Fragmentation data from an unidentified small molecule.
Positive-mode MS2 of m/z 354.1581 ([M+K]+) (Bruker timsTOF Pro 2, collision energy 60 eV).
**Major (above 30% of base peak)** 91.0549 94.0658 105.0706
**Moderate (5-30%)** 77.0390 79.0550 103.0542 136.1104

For [M+K]+ the neutral molecule weighs 354.1581 - 38.9632 = 315.1949.
Elemental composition C18H25N3O2 (+0.8 ppm, RDBE 8), picked from 19 formulas within 10 ppm.
Breaking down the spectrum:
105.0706 C8H9+, loss of C10H16KN3O2
103.0542 C8H7+, loss of C10H18KN3O2
94.0658 C6H8N+, loss of C12H17KN2O2
91.0549 C7H7+, loss of C11H18KN3O2; benzyl/tropylium
79.0550 C6H7+, loss of C12H18KN3O2
77.0390 C6H5+, loss of C12H20KN3O2; phenyl
Our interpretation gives 3-ethyl-3-(2-methylprop-2-en-1-yl)-1-[2-(1-oxo-1,2,3,4-tetrahydroisoquinolin-2-yl)ethyl]urea (C18H25N3O2): C=C(C)CN(CC)C(=O)NCCN1CCc2ccccc2C1=O
